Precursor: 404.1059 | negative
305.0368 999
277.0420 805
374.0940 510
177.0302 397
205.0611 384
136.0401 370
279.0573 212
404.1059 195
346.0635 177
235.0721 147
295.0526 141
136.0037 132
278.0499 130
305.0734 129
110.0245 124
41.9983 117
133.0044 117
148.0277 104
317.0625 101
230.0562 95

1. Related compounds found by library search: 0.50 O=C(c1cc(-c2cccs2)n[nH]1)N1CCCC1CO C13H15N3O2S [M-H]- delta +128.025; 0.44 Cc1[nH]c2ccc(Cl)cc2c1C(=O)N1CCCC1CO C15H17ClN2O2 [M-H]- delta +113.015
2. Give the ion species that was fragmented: [M-H]-
3. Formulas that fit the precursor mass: C19H17F2N3O5 (-1.1 ppm), C18H23F3NO2PS (-1.8 ppm), C17H25ClFN3OS2 (+5.0 ppm); 86 CHNOPSFCl formulas within 5 ppm
4. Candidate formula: C19H17F2N3O5
5. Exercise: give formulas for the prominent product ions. 374.0940 C18H14F2N3O4-; 205.0611 C10H9N2O3-; 177.0302 C8H5N2O3-
6. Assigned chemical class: Organoheterocyclic compounds > Pyridines and derivatives > Pyridinecarboxylic acids and derivatives
7. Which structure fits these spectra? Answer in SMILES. CC1COC2Cn3cc(C(=O)NCc4ccc(F)cc4F)c(=O)c(O)c3C(=O)N12
8. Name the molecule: Cabotegravir
9. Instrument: Orbitrap ID-X
10. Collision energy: 45% (normalized)
